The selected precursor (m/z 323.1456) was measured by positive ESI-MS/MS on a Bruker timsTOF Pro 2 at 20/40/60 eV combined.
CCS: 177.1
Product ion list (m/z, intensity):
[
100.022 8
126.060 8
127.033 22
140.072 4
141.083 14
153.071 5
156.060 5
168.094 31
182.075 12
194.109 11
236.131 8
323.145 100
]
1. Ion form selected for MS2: [M+H]+
2. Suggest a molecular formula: C14H19FN6S
3. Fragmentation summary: 194.109 C10H13FN3+; 182.075 C8H12N3S+; 168.094 C8H11FN3+; 156.060 C6H10N3S+; 127.033 C5H7N2S+; 126.060 C6H7FN2+
4. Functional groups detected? piperazine, pyrimidine, aryl fluoride
5. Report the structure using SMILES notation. CCc1nsc(N2CCN(c3ncnc(CC)c3F)CC2)n1
